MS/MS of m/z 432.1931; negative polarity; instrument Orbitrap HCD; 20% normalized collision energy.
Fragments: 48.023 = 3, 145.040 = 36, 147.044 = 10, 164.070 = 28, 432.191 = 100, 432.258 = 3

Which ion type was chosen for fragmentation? [M-H]-. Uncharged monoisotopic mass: 433.2002. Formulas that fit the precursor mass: C25H27N3O4 (+0.5 ppm), C15H36N3O7PS (-1.8 ppm), C15H33F2N5O3S2 (+2.5 ppm), C23H32NO5P (-3.3 ppm), C15H25F6N7O (-4.9 ppm); 66 CHNOPSFCl formulas within 5 ppm. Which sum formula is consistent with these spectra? C25H27N3O4. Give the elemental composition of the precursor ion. C25H26N3O4-. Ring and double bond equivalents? 14. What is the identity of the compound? N-()trans-4-)(4-oxoquinazolin-3(4H)-yl)methyl(cyclohexylcarbonyl)-L-phenylalanine. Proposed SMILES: O=C(NC(Cc1ccccc1)C(=O)O)C1CCC(Cn2cnc3ccccc3c2=O)CC1.
